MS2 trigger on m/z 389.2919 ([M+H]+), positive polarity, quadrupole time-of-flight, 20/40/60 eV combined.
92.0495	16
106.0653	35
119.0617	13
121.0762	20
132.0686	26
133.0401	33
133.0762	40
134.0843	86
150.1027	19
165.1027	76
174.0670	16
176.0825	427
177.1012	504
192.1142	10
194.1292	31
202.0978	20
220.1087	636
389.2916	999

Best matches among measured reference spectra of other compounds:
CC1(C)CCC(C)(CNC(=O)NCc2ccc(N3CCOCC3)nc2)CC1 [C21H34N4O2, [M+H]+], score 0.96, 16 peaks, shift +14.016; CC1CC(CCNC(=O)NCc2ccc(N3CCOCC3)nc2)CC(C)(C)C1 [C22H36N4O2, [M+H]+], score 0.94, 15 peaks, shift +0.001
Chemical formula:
C22H36N4O2
Q: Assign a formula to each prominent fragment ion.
220.1087 C11H14N3O2+; 177.1012 C10H13N2O+; 176.0825 C9H10N3O+; 165.1027 C9H13N2O+; 134.0843 C8H10N2+
Can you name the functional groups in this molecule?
urea, pyridine, morpholine
What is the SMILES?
C1CN(c2ccc(CNC(=O)NCC3CC(C)CCC3C(C)C)cn2)CCO1
